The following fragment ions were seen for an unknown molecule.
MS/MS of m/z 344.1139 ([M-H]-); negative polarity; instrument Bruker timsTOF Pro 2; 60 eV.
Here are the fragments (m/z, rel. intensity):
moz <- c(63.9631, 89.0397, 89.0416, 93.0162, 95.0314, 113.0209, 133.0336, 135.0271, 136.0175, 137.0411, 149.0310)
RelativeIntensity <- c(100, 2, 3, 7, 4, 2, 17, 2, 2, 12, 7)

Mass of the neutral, [M-H]- basis: 344.1139 + 1.0073 = 345.1212 Da
Formula: C16H21F2NO3S, +0.5 ppm, RDBE 6 (one of 66 candidates at 10 ppm).
So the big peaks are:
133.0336 C5H9O2S-, loss of C11H11F2NO
63.9631 O2S-, loss of C16H20F2NO
Putative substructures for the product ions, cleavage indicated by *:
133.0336 *S(=O)(=O)C1CCCC1
Identified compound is 3-(cyclopentanesulfonyl)-N-[1-(2,4-difluorophenyl)ethyl]propanamide; C16H21F2NO3S; CC(NC(=O)CCS(=O)(=O)C1CCCC1)c1ccc(F)cc1F
